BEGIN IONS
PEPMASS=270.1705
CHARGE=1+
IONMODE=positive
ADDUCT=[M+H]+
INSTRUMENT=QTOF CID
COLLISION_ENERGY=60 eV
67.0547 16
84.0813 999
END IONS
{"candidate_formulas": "C7H23N7O2S (-0.6 ppm), C14H23NO4 (+1.9 ppm), C7H20FN7O3 (+7.6 ppm); 11 CHNOPSFCl formulas within 10 ppm", "formula": "C14H23NO4", "fragments": "84.0813 C5H10N+", "diagnostic_ions": "84.0813 = tetrahydropyridinium (piperidine type)", "smiles": "O=C(O)C1CCCCN1C(=O)COC1CCCCC1"}
